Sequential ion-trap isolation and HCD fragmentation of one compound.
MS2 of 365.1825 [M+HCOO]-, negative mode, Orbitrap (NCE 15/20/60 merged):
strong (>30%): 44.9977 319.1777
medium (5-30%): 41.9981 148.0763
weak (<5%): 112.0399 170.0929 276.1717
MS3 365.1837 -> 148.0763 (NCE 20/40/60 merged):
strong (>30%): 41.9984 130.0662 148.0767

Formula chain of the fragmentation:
C17H25N4O5- -(C8H15N3O4)-> C9H10NO-
1. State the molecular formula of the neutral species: C16H24N4O3
2. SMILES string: c1cccc(C(C)(NCC(=O)NC(C)C(=O)N(C)C)C(N)=O)c1
